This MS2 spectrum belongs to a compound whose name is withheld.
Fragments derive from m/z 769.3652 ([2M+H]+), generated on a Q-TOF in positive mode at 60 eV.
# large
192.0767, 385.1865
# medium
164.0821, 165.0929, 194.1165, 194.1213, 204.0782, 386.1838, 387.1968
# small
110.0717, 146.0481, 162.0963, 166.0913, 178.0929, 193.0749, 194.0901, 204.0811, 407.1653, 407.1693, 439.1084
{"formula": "C20H24N4O4", "smiles": "COc1ccc(CCN2CC(C(=O)Nc3ccc(N)nc3)CC2=O)cc1OC", "name": "N-(6-aminopyridin-3-yl)-1-[2-(3,4-dimethoxyphenyl)ethyl]-5-oxopyrrolidine-3-carboxamide"}
